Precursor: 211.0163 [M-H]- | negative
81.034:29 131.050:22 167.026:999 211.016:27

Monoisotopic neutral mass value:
212.0240
Empirical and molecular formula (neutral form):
C10H9ClO3
Annotated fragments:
167.026 C9H8ClO-
What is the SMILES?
O=C(O)C1COc2ccc(Cl)cc2C1
Which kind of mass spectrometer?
Orbitrap ID-X, MSn scans merged into one pseudo-MS2
CE:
merged NCE 15/20/40/60
